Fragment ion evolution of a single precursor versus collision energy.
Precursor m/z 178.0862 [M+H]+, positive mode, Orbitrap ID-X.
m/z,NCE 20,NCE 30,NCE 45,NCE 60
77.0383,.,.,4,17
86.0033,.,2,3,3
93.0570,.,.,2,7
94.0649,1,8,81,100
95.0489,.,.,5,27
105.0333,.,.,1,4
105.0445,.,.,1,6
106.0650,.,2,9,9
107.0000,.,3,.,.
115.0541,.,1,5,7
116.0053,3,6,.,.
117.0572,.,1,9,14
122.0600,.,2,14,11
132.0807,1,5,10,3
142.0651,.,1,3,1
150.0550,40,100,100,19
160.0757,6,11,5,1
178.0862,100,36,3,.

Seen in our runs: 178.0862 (C10H12NO2+) tops the low-energy scan, 94.0649 (C6H8N+) tops the high-energy scan.
Question: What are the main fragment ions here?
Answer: 160.0757 C10H10NO+; 150.0550 C8H8NO2+; 132.0807 C9H10N+; 122.0600 C7H8NO+; 117.0572 C8H7N+; 95.0489 C6H7O+; 94.0649 C6H8N+; 77.0383 C6H5+
Question: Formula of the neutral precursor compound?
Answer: C10H11NO2
Question: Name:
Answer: 1,2,3,4-tetrahydroquinoline-5-carboxylic acid
Question: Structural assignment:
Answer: O=C(O)c1cccc2c1CCCN2
